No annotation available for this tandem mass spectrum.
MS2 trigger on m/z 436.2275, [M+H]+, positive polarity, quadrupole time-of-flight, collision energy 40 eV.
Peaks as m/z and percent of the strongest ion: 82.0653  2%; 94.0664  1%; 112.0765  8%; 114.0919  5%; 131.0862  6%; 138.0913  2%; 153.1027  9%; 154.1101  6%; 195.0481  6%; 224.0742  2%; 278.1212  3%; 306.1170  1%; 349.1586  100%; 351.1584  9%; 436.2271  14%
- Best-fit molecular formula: C22H33N3O4S
- SMILES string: O=C(NCCN1CCOCC1)C1CCN(S(=O)(=O)c2ccc3c(c2)CCCC3)CC1
